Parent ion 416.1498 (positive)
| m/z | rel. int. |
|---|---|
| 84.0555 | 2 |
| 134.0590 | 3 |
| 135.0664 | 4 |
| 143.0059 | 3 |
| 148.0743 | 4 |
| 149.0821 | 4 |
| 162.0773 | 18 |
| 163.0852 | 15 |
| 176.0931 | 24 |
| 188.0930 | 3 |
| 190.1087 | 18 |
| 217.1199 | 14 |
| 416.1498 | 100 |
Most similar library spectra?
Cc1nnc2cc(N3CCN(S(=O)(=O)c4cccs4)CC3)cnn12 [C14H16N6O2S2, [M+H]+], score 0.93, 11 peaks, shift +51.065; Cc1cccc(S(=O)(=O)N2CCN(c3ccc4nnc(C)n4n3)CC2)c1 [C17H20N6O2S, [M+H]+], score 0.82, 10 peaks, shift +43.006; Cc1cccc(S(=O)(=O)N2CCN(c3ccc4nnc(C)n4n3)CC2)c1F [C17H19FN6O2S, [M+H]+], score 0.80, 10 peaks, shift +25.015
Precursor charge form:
[M+H]+
Deduce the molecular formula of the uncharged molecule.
C18H21N7O3S
Ion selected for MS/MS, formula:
C18H22N7O3S+
Structure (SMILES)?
CC(=O)Nc1ccc(S(=O)(=O)N2CCN(c3cnn4c(C)nnc4c3)CC2)cc1
Name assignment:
N-{4-[(4-{3-METHYL-[1,2,4]TRIAZOLO[4,3-B]PYRIDAZIN-7-YL}PIPERAZIN-1-YL)SULFONYL]PHENYL}ACETAMIDE
MS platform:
Orbitrap ID-X
Collision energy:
merged NCE 20/45/60
